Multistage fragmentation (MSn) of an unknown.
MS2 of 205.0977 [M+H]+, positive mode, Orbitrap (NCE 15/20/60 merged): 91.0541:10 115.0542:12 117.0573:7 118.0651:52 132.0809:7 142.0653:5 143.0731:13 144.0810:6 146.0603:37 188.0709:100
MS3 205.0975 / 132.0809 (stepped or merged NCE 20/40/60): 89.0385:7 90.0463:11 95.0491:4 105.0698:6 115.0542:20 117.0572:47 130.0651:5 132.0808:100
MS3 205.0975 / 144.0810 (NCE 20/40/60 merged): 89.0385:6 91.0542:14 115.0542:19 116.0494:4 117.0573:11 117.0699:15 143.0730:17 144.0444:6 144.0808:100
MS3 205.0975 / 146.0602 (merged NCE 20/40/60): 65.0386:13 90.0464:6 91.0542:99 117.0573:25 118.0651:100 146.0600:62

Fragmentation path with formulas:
C11H13N2O2+, minus C2H3NO2 gives C9H10N+
C11H13N2O2+, minus CH3NO2 gives C10H10N+
C11H13N2O2+, minus C2H5NO gives C9H8NO+
Formula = C11H12N2O2
Class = Indolyl carboxylic acids and derivatives
Smiles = c1cccc2[nH]cc(CC(N)C(=O)O)c12
Name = tryptophan
